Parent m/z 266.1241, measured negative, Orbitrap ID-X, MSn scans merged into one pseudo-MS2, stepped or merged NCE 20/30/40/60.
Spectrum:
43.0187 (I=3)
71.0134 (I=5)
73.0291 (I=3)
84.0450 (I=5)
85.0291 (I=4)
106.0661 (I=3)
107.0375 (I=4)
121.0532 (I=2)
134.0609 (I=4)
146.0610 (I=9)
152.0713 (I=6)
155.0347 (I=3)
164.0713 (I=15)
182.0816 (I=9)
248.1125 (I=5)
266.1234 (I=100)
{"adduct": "[M-H]-", "candidate_formulas": "C11H20ClF2N3 (0.0 ppm), C10H21NO7 (-1.6 ppm), C9H16F3N5O (+2.6 ppm), C11H25NO2S2 (-4.8 ppm); 5 CHNOPSFCl formulas within 5 ppm", "formula": "C10H21NO7", "precursor_ion": "C10H20NO7-", "neutral_losses": "H2O (water) to 248.1125", "smiles": "C1(O)C(NC(CO)CO)CC(O)(CO)C(O)C1O", "name": "voglibose"}
